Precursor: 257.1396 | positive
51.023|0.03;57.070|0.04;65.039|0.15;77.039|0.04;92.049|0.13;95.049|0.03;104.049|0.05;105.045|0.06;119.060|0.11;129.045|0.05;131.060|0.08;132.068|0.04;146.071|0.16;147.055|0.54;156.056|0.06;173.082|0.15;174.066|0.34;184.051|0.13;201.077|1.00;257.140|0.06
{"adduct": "[M+H]+", "candidate_formulas": "C14H16N4O (-0.3 ppm), C6H18ClFN8 (-1.5 ppm), C14H24S2 (+1.5 ppm), C9H16F4N4 (+4.7 ppm), C11H17FN4O2 (-4.8 ppm); 7 CHNOPSFCl formulas within 5 ppm", "formula": "C14H16N4O", "fragments": "201.077 C10H9N4O+, 184.051 C10H6N3O+, 173.082 C9H9N4+, 105.045 C6H5N2+, 104.049 C7H6N+, 92.049 C6H6N+, 77.039 C6H5+, 57.070 C4H9+", "neutral_losses": "C4H8 (butene) to 201.077", "smiles": "CC(C)(C)n1cc(-c2cccc3[nH]c(=O)[nH]c23)cn1", "name": "4-(1-tert-butyl-1H-pyrazol-4-yl)-2,3-dihydro-1H-1,3-benzodiazol-2-one", "instrument": "Orbitrap ID-X, MSn scans merged into one pseudo-MS2", "collision_energy": "merged NCE 20/30/40/60"}
